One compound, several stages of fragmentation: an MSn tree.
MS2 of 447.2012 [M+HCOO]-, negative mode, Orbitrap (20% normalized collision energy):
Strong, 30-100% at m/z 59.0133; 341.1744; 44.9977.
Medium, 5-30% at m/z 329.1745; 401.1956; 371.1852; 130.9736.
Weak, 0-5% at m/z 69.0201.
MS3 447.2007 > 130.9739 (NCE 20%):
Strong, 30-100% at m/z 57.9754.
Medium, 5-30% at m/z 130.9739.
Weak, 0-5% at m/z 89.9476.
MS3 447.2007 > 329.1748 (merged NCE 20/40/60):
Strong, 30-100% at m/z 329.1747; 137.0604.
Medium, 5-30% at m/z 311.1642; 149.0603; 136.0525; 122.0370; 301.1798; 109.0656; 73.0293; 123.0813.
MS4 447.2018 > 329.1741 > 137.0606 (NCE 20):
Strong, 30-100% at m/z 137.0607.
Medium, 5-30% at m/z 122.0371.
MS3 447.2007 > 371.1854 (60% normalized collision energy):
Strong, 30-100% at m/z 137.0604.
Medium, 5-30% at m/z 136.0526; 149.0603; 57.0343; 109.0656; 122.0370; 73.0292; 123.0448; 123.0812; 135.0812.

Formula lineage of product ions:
C24H31O8- -(C4H6O4)-> C20H25O4- -(C12H16O2)-> C8H9O2-
C24H31O8- -(C2H4O3)-> C22H27O5-
FORMULA: C23H30O6
CLASS: Pregnane steroids
SMILES: C1CC2=CC(=O)CCC2(C)C2C(=O)CC3(C)C(CCC3(O)C(=O)COC(C)=O)C12
NAME: Cortisone acetate
